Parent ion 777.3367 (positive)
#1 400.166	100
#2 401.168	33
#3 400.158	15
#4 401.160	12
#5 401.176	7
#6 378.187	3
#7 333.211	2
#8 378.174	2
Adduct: [2M+Na]+
Neutral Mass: 377.1739
Formula: C22H23N3O3
Instrument: Bruker timsTOF Pro 2
Collision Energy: 20 eV
